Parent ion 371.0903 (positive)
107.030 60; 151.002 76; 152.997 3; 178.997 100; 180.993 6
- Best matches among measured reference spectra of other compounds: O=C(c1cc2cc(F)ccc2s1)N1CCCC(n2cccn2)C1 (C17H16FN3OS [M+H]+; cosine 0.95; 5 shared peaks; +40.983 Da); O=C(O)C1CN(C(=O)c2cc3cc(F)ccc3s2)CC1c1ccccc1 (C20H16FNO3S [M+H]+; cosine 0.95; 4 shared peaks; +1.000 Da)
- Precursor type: [M+H]+
- Composition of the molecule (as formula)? C16H19FN2O3S2
- What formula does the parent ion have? C16H20FN2O3S2+
- In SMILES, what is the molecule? CS(=O)(=O)NCC1CCCN(C(=O)c2cc3cc(F)ccc3s2)C1
- Which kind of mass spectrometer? Bruker timsTOF Pro 2
- CE: 60 eV
- Collision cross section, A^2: 182.6
